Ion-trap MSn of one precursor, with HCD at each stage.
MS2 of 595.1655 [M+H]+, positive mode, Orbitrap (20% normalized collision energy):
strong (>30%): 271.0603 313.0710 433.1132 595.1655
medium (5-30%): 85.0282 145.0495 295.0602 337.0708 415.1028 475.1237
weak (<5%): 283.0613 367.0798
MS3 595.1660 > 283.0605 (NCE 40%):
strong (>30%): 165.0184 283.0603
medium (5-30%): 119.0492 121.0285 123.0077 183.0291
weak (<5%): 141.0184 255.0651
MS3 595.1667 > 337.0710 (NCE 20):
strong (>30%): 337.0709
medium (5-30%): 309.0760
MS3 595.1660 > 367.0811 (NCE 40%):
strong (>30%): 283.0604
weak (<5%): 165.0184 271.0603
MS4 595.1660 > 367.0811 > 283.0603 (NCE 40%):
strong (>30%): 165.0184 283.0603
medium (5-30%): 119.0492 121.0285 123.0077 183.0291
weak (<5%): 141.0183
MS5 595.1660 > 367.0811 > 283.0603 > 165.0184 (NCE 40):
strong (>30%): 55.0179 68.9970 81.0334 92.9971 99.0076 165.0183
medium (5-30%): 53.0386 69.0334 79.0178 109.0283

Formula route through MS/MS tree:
C27H31O15+ -(C11H20O10)-> C16H11O5+
C27H31O15+ -(C8H18O9)-> C19H13O6+
C27H31O15+ -(C7H16O8)-> C20H15O7+ -(C4H4O2)-> C16H11O5+
{"formula": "C27H30O15", "class": "Flavonoids / Flavonoid glycosides", "smiles": "O=c1cc(-c2ccc(O)cc2)oc2c(C3OC(CO)C(O)C(O)C3OC3OC(CO)C(O)C(O)C3O)c(O)cc(O)c12"}
